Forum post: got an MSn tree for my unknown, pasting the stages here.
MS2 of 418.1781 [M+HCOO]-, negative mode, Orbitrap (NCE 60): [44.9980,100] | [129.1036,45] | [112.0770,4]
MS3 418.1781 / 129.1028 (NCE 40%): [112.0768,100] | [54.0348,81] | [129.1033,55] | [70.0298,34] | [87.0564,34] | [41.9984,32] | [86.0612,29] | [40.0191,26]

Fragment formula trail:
C21H25FN3O5-, minus C15H12FNO4 gives C6H13N2O-
{"formula": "C20H24FN3O3", "name": "2-[({[3-(2-fluorophenoxy)phenyl]methyl}carbamoyl)amino]-N-propylpropanamide", "smiles": "CCCNC(=O)C(C)NC(=O)NCc1cccc(Oc2ccccc2F)c1"}
